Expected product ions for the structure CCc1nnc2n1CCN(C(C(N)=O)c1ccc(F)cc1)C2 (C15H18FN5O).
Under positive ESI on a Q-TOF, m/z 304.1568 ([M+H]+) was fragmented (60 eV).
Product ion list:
(77.0390 : 10) (96.0561 : 12) (97.0452 : 57) (98.0716 : 9) (109.0460 : 9) (110.0719 : 17) (111.0793 : 12) (122.0400 : 6) (122.0532 : 19) (123.0634 : 9)
(124.0565 : 71) (124.0878 : 100) (137.0826 : 12) (148.0566 : 16) (151.0986 : 28) (153.1144 : 8)
